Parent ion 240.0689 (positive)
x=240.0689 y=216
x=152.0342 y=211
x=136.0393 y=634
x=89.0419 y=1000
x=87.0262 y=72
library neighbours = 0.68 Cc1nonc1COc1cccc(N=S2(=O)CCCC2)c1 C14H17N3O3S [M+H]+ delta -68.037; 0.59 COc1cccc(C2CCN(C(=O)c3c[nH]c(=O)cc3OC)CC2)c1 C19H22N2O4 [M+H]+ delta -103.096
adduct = [M+H]+
candidate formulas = C11H13NO3S (0.0 ppm), C9H7F2N5O (-1.0 ppm), C8H14FNO4S (-4.7 ppm); 8 CHNOPSFCl formulas within 5 ppm
formula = C11H13NO3S
precursor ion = C11H14NO3S+
rdbe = 6
smiles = O=C(O)c1cccc(N=S2(=O)CCCC2)c1
instrument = Orbitrap ID-X
collision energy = NCE 20%
